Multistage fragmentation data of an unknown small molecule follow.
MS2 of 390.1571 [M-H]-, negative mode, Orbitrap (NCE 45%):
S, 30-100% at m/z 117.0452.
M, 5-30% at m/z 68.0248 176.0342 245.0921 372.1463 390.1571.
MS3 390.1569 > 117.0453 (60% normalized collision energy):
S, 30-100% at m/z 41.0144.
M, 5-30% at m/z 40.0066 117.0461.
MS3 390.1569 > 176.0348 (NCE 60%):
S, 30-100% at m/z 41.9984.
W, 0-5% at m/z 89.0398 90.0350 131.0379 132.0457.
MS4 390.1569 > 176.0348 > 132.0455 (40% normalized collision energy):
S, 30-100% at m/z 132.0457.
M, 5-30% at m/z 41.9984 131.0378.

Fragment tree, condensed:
C21H20N5O3- -(C14H15N3O3)-> C7H5N2-
FORMULA	C21H21N5O3
SMILES	Cc1c(NC(=O)c2ccc(-n3cnnc3)cc2)cccc1C(=O)N1CCOCC1
